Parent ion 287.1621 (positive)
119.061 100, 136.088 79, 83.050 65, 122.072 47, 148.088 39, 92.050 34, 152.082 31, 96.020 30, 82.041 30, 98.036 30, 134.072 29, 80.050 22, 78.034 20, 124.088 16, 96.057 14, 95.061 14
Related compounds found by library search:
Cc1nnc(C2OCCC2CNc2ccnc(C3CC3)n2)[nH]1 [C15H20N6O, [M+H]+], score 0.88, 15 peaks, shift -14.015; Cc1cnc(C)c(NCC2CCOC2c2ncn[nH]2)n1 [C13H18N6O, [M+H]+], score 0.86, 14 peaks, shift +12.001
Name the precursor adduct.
[M+H]+
Neutral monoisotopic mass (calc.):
286.1542
Formula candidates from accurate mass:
C14H18N6O (+2.1 ppm), C13H22F4O2 (-2.7 ppm), C11H22N6OS (-9.6 ppm); 20 CHNOPSFCl formulas within 10 ppm
Neutral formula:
C14H18N6O
Write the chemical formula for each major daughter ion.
136.088 C7H10N3+, 119.061 C7H7N2+, 83.050 C5H7O+
Deduced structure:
C1(c2nccc(NCC3CCOC3c3ncn[nH]3)n2)CC1
Instrument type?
Bruker timsTOF Pro 2
Collision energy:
60 eV
CCS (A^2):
168.7
